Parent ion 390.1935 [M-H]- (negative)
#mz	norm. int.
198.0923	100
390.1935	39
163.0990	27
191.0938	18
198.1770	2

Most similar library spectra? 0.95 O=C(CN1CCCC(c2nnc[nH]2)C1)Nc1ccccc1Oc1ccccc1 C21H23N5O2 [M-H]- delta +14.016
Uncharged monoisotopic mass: 391.2008
What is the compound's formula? C22H25N5O2
Canonical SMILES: C1(c2nnc[nH]2)CCCN(CC(=O)Nc2ccccc2Oc2ccc(C)cc2)C1
Instrument: Bruker timsTOF Pro 2
Collision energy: 20 eV
Collision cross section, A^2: 191.3
